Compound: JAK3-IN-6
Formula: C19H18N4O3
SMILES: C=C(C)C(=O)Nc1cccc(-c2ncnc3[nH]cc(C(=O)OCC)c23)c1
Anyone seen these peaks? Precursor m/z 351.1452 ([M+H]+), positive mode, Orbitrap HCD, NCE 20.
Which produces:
strong (>30%): 69.033 [C4H5O+]
medium (5-30%): 305.103 [C17H13N4O2+] 351.145 [C19H19N4O3+] 287.093 [C17H11N4O+]
weak (<5%): 249.077 [C14H9N4O+] 41.038 [C3H5+]
